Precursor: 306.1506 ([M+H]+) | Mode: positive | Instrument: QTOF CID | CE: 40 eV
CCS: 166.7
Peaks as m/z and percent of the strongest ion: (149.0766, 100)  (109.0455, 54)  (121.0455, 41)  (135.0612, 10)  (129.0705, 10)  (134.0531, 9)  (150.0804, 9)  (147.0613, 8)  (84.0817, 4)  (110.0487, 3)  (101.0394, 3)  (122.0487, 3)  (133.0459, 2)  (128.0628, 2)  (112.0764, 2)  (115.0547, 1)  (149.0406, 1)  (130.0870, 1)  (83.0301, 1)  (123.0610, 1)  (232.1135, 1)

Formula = C17H20FNO3
Diagnostic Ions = 109.0455 = fluorobenzyl
Smiles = CC1(C(=O)O)CCN(C(=O)C2(c3cccc(F)c3)CCC2)C1
